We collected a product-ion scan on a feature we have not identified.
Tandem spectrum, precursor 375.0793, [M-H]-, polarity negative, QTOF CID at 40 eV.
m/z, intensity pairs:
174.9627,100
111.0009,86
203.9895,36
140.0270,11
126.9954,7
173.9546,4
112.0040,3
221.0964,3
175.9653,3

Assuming [M-H]-, what neutral mass results? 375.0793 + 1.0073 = 376.0866 Da.
Mass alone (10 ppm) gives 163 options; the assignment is C15H21ClN2O5S, error +1.6 ppm, RDBE 6.
Observed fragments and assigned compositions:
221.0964 C8H17N2O3S-, loss of C7H3ClO2
203.9895 C7H7ClNO2S-, loss of C8H13NO3
174.9627 C6H4ClO2S-, loss of C9H16N2O3
173.9546 C6H3ClO2S-, loss of C9H17N2O3
126.9954 C6H4ClO-, loss of C9H16N2O4S
111.0009 C6H4Cl-, loss of C9H16N2O5S
Structural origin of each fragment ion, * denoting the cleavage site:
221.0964 *S(=O)(=O)N(C)CC1CC(OC)CN1C
203.9895 *c1ccc(S(=O)(=O)N(*)C)c(Cl)c1
174.9627 *c1ccc(S(*)(=O)=O)c(Cl)c1
173.9546 *c1ccc(S(*)(=O)=O)c(Cl)c1
This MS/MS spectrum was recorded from COC1CC(CN(C)S(=O)(=O)c2ccc(C(=O)O)cc2Cl)N(C)C1, which has the formula C15H21ClN2O5S.
Stereochemistry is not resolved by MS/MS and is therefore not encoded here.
